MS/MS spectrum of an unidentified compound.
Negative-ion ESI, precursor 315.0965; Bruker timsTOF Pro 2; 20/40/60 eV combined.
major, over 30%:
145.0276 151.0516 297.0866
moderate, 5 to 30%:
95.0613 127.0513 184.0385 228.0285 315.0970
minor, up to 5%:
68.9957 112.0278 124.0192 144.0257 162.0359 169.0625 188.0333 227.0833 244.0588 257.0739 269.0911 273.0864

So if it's [M-H]-, the molecule itself is 315.0965 + 1.0073 = 316.1038 Da.
Accurate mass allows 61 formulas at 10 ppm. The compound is C14H15F3N2O3 (+0.9 ppm, 7 rings plus double bonds).
MS2 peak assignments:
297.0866 C14H12F3N2O2-, loss of water (H2O)
228.0285 C10H5F3NO2-, loss of C4H9NO
151.0516 C7H7N2O2-, loss of C7H7F3O
145.0276 C7H4F3-, loss of C7H10N2O3
127.0513 C5H7N2O2-, loss of C9H7F3O
Best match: CC1(O)CN(C(=O)CNC(=O)c2ccccc2C(F)(F)F)C1 [C14H15F3N2O3]
